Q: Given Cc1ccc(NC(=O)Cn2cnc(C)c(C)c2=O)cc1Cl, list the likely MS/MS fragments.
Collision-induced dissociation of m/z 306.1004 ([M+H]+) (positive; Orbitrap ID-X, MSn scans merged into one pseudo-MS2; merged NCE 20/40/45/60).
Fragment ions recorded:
tall	125.0708 [C6H9N2O+]	306.1003 [C15H17ClN3O2+]
medium	53.0385	70.0650	98.0599	137.0710 [C7H9N2O+]	147.0678	154.0418 [C8H9ClN+]
short	68.0493	118.0650 [C8H8N+]	155.0815	165.0659 [C8H9N2O2+]
